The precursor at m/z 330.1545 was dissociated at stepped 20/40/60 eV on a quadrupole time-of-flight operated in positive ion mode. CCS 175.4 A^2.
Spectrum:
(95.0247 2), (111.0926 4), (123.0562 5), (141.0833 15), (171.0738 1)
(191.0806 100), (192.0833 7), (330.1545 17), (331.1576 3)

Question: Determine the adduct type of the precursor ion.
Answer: [M+H]+
Question: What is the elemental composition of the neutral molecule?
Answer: C14H18F3N5O
Question: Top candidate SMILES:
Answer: CCn1ccc(C(=O)NC(c2c(C)nn(C)c2C)C(F)(F)F)n1
